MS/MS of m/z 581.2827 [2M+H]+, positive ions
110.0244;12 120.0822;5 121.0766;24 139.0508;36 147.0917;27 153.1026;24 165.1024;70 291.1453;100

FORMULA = C14H18N4O3
FRAGMENTS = 291.1453 C14H19N4O3+; 165.1024 C9H13N2O+; 147.0917 C9H11N2+; 139.0508 C6H7N2O2+; 121.0766 C7H9N2+
SMILES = C(NC(=O)c1ncoc1C)C1CCCOC1c1cn[nH]c1
INSTRUMENT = Bruker timsTOF Pro 2
COLLISION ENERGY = stepped 20/40/60 eV
CCS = 244.3
